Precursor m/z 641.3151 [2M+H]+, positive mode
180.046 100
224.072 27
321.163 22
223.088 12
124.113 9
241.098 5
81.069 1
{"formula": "C17H21FN2O3", "fragments": "241.098 C11H14FN2O3+, 224.072 C11H11FNO3+, 223.088 C11H12FN2O2+, 180.046 C9H7FNO2+, 124.113 C8H14N+", "smiles": "CC(=O)Nc1ccc(F)c(C(=O)N2CCOC3CCCCC32)c1", "instrument": "Bruker timsTOF Pro 2", "collision_energy": "60 eV", "ccs": "239.5"}
